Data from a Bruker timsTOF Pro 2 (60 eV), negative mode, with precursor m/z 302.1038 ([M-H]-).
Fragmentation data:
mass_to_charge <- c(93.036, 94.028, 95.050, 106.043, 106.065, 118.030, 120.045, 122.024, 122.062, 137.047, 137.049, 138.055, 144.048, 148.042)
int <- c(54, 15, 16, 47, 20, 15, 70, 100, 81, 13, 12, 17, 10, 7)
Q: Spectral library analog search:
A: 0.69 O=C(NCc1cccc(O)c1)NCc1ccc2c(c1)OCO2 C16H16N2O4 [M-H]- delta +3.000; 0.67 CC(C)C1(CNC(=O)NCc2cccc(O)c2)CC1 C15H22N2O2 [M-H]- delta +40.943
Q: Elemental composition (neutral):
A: C16H17NO5
Q: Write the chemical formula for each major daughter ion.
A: 122.062 C7H8NO-, 122.024 C6H4NO2-, 120.045 C7H6NO-, 106.043 C7H6O-, 93.036 C6H5O-
Q: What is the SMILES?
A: Cc1cc(C(=O)NCc2cccc(OCC(=O)O)c2)c(C)o1
